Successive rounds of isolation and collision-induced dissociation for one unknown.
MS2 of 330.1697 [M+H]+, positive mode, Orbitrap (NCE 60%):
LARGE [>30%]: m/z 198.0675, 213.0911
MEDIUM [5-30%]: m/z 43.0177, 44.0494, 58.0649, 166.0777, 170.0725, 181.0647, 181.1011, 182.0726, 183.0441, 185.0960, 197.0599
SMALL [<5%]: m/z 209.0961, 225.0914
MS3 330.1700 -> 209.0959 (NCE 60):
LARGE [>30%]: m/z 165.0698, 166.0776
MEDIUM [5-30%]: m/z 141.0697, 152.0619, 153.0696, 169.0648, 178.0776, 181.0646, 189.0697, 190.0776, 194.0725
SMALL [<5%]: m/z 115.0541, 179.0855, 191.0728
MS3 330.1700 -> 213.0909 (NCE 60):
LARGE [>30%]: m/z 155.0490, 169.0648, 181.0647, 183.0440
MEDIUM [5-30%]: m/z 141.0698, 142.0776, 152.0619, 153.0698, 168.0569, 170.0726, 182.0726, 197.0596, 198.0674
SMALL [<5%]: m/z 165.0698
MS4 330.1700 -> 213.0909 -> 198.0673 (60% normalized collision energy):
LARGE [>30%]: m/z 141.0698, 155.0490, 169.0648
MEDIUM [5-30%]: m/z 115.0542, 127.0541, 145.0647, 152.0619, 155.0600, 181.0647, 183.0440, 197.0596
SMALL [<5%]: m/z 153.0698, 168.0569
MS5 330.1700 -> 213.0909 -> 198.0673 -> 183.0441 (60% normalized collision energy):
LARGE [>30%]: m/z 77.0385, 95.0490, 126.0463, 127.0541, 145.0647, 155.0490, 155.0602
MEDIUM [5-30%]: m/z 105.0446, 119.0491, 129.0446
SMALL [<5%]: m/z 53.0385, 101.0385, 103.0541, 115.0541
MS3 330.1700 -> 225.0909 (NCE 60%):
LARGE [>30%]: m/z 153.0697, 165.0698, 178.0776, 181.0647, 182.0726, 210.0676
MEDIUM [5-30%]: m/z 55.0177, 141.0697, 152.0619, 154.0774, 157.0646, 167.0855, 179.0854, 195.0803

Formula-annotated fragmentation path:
C19H24NO4+ -(C4H11NO3)-> C15H13O+
C19H24NO4+ -(C5H11NO2)-> C14H13O2+ -(CH3)-> C13H10O2+ -(CH3)-> C12H7O2+
C19H24NO4+ -(C4H11NO2)-> C15H13O2+
1. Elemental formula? C19H23NO4
2. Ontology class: Alkaloids and derivatives > Amaryllidaceae alkaloids
3. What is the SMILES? COc1ccc2c3c1OC1CC(OC(C)=O)C=CC31CCN(C)C2
4. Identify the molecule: O-Acetylgalanthamine
5. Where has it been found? Narcissus pseudonarcissus
